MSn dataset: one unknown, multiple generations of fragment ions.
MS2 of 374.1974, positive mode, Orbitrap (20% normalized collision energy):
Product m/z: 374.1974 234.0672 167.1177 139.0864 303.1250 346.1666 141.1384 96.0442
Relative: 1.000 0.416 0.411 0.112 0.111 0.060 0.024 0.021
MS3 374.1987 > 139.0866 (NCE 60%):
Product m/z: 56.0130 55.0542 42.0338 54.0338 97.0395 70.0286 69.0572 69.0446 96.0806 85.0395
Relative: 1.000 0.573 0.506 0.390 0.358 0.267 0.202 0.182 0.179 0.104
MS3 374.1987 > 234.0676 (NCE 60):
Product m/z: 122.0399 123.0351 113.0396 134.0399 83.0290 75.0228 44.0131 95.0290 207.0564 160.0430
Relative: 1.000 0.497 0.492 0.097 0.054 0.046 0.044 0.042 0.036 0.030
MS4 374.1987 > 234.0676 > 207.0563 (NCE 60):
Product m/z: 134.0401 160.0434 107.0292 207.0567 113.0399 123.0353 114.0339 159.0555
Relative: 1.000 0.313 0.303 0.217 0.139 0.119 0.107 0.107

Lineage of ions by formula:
C19H25FN5O2+ -(C12H14FN3O)-> C7H11N2O+
C19H25FN5O2+ -(C8H16N2)-> C11H9FN3O2+ -(CHN)-> C10H8FN2O2+
Adduct: [M+H]+
Formula: C19H24FN5O2
Smiles: NC(=O)C1CC(C(=O)N2CCC(N3CCCC3)C2)=NN1c1ccc(F)cc1
